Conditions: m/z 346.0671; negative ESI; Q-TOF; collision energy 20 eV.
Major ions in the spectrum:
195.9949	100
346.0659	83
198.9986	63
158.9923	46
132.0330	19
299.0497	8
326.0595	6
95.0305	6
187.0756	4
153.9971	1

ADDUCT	[M-H]-
NEUTRAL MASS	347.0740
FORMULA	C16H14FN3O3S
NEUTRAL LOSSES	FH (hydrogen fluoride) to 326.0595
SMILES	c1(S(=O)(=O)Nc2nnc(CCc3ccccc3)o2)ccccc1F
